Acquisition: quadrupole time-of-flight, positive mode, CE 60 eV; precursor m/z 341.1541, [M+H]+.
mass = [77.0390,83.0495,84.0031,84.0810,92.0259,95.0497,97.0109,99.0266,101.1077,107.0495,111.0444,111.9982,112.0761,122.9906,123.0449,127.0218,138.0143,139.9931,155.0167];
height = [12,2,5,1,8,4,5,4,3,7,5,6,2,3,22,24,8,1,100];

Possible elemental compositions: C14H29O5PS (-1.5 ppm), C12H23F2N4O3P (-2.2 ppm), C16H24N2O4S (+3.4 ppm); 59 CHNOPSFCl formulas within 10 ppm. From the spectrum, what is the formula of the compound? C16H24N2O4S. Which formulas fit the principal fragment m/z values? 155.0167 C7H7O2S+, 138.0143 C7H6OS+, 127.0218 C6H7OS+, 111.9982 C5H4OS+, 107.0495 C7H7O+, 97.0109 C5H5S+, 92.0259 C6H4O+, 77.0390 C6H5+. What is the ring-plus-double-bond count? 6. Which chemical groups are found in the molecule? amide; sulfone; methoxy; secondary amine; benzene ring; piperazine. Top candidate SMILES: COc1ccc(S(=O)(=O)CC(C)C(=O)N2CCNC(C)C2)cc1. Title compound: 3-(4-methoxybenzenesulfonyl)-2-methyl-1-(3-methylpiperazin-1-yl)propan-1-one.
